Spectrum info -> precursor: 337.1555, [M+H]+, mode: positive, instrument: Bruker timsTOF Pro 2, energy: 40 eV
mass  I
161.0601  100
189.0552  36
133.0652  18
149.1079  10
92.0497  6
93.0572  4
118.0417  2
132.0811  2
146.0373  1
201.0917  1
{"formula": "C20H20N2O3", "smiles": "COc1ccc2c(CC(=O)N(Cc3cccnc3)C3CC3)coc2c1"}
